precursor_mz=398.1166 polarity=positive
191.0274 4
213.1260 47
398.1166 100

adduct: [M+H]+
formula: C20H19N3O4S
groups: aniline nitrogen, sulfonamide, benzene ring, imidazole
smiles: O=S(=O)(Nc1ccccc1-c1cn2c(n1)CCCC2)c1ccc2c(c1)OCO2
instrument: Orbitrap ID-X
collision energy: NCE 20%
